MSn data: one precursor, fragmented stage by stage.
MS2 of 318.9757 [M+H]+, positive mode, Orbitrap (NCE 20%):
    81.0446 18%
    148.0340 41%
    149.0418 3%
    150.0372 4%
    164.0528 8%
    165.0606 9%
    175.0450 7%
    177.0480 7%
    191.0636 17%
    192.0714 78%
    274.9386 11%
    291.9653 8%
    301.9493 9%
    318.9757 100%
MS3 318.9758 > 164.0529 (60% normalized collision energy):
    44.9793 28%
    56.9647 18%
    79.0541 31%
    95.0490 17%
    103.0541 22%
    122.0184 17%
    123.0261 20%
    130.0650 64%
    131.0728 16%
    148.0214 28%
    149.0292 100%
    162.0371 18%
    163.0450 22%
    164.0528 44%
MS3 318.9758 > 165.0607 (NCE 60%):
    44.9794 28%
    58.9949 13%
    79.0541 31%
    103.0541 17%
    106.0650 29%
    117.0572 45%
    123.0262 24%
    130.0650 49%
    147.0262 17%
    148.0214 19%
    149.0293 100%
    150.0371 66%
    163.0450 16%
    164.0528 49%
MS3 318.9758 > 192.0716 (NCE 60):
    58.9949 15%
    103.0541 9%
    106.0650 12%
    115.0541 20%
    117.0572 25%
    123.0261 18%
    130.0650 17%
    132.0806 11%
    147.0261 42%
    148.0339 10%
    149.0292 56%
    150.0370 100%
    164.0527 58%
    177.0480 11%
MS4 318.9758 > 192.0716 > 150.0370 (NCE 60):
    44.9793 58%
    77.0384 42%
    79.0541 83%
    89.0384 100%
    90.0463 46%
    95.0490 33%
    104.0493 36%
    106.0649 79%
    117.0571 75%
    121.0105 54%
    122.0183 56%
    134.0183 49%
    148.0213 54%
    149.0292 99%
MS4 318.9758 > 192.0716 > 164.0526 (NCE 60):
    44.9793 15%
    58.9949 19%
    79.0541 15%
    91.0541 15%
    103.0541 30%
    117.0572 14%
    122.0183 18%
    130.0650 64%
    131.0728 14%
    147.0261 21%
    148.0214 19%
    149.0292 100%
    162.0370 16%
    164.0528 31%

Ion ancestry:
C10H12IN2S+ -(CH2IN)-> C9H10NS+
C10H12IN2S+ -(CHIN)-> C9H11NS+
C10H12IN2S+ -(I)-> C10H12N2S+ -(C2H4N)-> C8H8NS+
C10H12IN2S+ -(I)-> C10H12N2S+ -(CH2N)-> C9H10NS+
Formula	C10H11IN2S
Smiles	Cc1sc(C)c(C2C=CNC=N2)c1I
